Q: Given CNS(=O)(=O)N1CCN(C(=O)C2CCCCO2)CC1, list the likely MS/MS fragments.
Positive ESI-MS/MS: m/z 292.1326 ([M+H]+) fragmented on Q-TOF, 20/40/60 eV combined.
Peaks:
**High, over 30%** 85.0657 / 199.1447 / 292.1335
**Mid, 5 to 30%** 87.0928 / 180.0806 / 264.1383
**Low, up to 5%** 149.0391
